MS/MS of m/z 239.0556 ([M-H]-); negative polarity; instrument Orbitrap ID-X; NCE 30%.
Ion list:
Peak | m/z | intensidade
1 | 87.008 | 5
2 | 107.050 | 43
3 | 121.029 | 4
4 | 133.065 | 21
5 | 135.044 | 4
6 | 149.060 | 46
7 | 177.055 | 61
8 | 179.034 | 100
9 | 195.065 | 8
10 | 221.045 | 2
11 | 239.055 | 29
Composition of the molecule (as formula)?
C11H12O6
Contained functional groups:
carboxylic acid, phenol, alcohol, benzene ring
Annotated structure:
O=C(O)CC(O)(Cc1ccc(O)cc1)C(=O)O
Title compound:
Eucomic acid
